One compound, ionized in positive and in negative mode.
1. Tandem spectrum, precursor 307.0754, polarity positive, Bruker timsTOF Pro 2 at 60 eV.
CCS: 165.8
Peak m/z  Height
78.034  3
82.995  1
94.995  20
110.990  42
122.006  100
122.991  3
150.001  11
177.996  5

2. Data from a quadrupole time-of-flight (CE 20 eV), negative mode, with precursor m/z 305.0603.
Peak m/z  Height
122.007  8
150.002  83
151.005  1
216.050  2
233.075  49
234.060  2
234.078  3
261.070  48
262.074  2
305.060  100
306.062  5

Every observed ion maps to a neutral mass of 306.0681 from 307.0754 as [M+H]+, 306.0676 from 305.0603 as [M-H]-.
{"formula": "C14H14N2O4S", "fragments": "from the [M-H]- precursor, 261.070 C13H13N2O2S-, 233.075 C12H13N2OS-, 150.002 C7H4NOS-, 122.007 C6H4NS-", "smiles": "O=C(NC1(C(=O)O)CCCC1)c1ncoc1-c1cccs1", "name": "1-[5-(thiophen-2-yl)-1,3-oxazole-4-amido]cyclopentane-1-carboxylic acid"}
